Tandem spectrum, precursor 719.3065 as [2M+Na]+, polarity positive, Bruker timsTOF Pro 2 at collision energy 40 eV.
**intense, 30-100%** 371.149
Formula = C20H20N4O2
